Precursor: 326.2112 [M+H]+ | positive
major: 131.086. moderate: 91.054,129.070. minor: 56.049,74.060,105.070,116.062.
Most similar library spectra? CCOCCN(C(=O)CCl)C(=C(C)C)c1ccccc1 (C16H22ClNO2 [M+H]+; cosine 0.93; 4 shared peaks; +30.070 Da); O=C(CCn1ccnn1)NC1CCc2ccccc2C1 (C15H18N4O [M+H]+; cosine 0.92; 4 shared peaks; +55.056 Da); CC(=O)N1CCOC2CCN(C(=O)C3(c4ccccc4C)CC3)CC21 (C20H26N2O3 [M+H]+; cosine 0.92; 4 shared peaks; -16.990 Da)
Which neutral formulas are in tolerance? C21H27NO2 (-0.8 ppm), C14H27N7S (-2.9 ppm), C14H24FN7O (+4.0 ppm); 12 CHNOPSFCl formulas within 5 ppm
Molecular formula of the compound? C21H27NO2
Which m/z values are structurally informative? 91.054 = benzyl/tropylium
Class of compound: Benzenoids / Tetralins
Compound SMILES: c1cccc(CC)c1OCC(O)CNC1CCCc2ccccc21
MS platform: Orbitrap ID-X
Which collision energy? 60% (normalized)
